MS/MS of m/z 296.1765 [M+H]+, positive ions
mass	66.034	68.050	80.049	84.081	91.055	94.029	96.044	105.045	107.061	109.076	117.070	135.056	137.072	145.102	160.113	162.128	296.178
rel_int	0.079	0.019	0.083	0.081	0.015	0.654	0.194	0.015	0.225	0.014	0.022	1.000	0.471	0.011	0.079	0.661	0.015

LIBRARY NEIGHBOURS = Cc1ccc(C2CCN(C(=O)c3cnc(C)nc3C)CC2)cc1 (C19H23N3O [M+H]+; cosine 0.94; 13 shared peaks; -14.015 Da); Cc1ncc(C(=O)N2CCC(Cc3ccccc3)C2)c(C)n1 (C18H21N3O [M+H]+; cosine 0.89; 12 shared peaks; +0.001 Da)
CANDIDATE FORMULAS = C15H22FN3O2 (-1.3 ppm), C10H23ClFN7 (+1.6 ppm), C18H21N3O (+2.6 ppm), C8H19F2N9O (+3.9 ppm), C12H23F2N3O3 (-5.2 ppm); 14 CHNOPSFCl formulas within 10 ppm
FORMULA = C18H21N3O
DIAGNOSTIC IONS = 84.081 = tetrahydropyridinium (piperidine type)
NAME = 2,4-dimethyl-5-(4-phenylpiperidine-1-carbonyl)pyrimidine
SMILES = Cc1ncc(C(=O)N2CCC(c3ccccc3)CC2)c(C)n1
INSTRUMENT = Bruker timsTOF Pro 2
COLLISION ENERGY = 40 eV
CCS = 180.0
